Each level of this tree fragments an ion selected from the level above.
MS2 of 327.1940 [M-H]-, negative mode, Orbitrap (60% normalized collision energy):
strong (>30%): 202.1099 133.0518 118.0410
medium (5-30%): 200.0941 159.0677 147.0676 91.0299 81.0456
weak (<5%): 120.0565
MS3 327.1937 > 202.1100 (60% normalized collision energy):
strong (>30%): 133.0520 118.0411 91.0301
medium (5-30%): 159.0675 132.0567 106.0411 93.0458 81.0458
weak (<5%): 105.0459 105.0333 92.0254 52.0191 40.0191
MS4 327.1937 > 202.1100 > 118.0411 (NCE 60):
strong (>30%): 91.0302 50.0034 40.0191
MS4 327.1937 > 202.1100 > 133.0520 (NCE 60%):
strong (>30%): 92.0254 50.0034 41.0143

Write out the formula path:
C17H23N6O- -(C7H11NO)-> C10H12N5- -(C4H8N2)-> C6H4N3-
C17H23N6O- -(C7H11NO)-> C10H12N5- -(C4H7N)-> C6H5N4-
Chemical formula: C17H24N6O. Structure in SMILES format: CC1CCCC1NC(=O)N1CCC(Nc2ccc3nccn3n2)C1.
